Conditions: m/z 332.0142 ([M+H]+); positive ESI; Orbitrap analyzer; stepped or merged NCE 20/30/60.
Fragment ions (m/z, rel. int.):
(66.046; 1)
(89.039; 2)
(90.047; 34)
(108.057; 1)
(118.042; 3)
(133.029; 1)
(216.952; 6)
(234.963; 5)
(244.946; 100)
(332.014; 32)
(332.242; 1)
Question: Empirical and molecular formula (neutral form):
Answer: C12H14INO2
Question: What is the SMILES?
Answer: Cc1ccc(C(=O)N2CCOCC2)cc1I
